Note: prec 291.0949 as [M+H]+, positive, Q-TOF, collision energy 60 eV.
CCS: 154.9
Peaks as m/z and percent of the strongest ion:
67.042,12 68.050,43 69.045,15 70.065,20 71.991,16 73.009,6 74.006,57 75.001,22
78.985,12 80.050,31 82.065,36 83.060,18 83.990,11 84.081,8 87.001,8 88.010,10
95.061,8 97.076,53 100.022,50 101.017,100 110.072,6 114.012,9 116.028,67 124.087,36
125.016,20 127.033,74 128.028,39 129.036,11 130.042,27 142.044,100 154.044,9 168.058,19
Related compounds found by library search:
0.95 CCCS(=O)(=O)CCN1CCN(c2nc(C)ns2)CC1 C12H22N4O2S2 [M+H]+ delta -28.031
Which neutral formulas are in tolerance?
C10H10N8O3 (+0.1 ppm), C10H18N4O2S2 (+1.7 ppm), C8H20FN2O4PS (+3.7 ppm), C9H14F4N2O4 (-4.6 ppm); 43 CHNOPSFCl formulas within 10 ppm
Identify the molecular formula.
C10H18N4O2S2
Label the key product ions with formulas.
142.044 C5H8N3S+, 127.033 C5H7N2S+, 116.028 C3H6N3S+, 101.017 C3H5N2S+, 74.006 C2H4NS+
Which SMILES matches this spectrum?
Cc1nsc(N2CCN(CCS(C)(=O)=O)CC2)n1
